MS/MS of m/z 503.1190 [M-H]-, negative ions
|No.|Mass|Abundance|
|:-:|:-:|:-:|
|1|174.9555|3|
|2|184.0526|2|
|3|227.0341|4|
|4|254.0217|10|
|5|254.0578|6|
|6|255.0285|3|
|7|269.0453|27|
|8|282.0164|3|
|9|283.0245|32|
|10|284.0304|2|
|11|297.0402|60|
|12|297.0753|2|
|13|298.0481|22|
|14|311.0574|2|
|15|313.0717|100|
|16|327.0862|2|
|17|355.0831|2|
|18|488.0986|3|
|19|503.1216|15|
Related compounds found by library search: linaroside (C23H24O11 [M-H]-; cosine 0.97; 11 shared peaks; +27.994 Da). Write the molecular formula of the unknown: C24H24O12. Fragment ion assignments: 313.0717 C17H13O6-; 298.0481 C16H10O6-; 297.0402 C16H9O6-; 269.0453 C15H9O5-; 254.0578 C15H10O4-. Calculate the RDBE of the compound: 13. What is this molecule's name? Comanthosid A. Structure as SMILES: c12c(O)c(OC)c(OC3OC(C(=O)OC)C(O)C(O)C3O)cc1oc(-c1ccc(OC)cc1)cc2=O. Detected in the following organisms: Comanthosphace japonica. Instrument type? Orbitrap ID-X. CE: stepped or merged NCE 20/30/60.
